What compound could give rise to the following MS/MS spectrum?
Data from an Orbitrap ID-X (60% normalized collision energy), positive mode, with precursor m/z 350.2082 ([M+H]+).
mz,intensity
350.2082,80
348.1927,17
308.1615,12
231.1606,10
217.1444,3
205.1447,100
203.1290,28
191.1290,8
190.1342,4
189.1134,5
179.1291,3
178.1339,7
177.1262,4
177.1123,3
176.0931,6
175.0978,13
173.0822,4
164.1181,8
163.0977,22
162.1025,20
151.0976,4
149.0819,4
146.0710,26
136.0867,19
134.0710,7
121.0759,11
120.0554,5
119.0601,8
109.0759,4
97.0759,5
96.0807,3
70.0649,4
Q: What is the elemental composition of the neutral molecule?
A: C19H23N7
Q: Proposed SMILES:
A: Cc1cc(N2CCN(c3cnccc3C#N)CC2)nc(N2CCCC2)n1
